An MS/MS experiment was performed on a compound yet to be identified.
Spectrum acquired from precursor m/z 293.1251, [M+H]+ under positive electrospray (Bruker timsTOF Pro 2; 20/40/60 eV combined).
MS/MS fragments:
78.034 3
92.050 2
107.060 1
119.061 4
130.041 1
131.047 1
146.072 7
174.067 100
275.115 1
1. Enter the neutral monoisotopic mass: 292.1172
2. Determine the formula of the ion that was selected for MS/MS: C13H17N4O4+
3. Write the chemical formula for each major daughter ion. 174.067 C9H8N3O+; 146.072 C8H8N3+
4. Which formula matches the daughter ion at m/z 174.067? C9H8N3O+
5. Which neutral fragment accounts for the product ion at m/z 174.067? C4H9NO3
6. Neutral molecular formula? C13H16N4O4
7. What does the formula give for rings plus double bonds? 8
8. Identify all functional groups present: ester; amide; alcohol; methoxy; pyrazole; pyrimidine
9. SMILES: COC(=O)C(CO)NC(=O)c1cnn2c(C)cc(C)nc12
